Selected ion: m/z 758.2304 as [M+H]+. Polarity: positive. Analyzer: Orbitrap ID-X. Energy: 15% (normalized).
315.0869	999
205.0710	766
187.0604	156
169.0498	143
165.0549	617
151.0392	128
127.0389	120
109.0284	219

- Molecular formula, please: C36H39NO17
- Peak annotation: 315.0869 C17H15O6+; 205.0710 C8H13O6+; 187.0604 C8H11O5+; 165.0549 C9H9O3+; 109.0284 C6H5O2+
- Total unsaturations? 18
- SMILES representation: C1(O)C(CO)OC(Oc2cc(OC(=O)c3c(C)cc(OC)cc3O)cc(C)c2C(=O)Oc2cc(C)c(C(=O)NC(C)C(=O)O)c(O)c2)C(OC(C)=O)C1O
- Compound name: Amidepsine I
